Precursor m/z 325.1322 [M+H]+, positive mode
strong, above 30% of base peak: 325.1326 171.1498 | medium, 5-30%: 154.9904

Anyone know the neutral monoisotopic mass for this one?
324.1241
Empirical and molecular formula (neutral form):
C16H21ClN2O3
2D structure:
O=C(c1ccc(Cl)cc1O)N1CCN(CC2CCOC2)CC1
Instrument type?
Bruker timsTOF Pro 2
Collision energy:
20 eV
CCS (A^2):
179.0
